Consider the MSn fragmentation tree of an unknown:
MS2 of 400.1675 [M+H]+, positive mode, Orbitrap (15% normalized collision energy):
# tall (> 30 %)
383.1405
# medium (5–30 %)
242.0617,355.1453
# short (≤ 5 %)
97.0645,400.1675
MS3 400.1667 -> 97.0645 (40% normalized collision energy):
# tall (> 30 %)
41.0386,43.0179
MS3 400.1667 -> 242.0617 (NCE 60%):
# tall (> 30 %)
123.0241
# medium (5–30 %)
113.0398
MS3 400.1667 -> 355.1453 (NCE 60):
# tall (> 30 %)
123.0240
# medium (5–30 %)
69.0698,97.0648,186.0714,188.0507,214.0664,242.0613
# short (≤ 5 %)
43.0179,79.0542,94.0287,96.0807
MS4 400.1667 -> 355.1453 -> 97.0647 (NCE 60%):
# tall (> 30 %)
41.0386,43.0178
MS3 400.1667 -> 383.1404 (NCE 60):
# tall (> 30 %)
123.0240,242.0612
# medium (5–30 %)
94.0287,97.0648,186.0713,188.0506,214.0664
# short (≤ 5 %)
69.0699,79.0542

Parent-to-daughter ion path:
C21H23FN3O4+ -(C15H14FN3O3)-> C6H9O+
C21H23FN3O4+ -(C7H14N2O2)-> C14H9FNO2+
C21H23FN3O4+ -(CH3NO)-> C20H20FN2O3+ -(C14H11FN2O2)-> C6H9O+
C21H23FN3O4+ -(H3N)-> C21H20FN2O4+
Formula:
C21H22FN3O4
Compound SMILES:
NC(=O)C1(CNC(=O)c2cccc(NC(=O)c3ccc(F)cc3)c2)CCOCC1
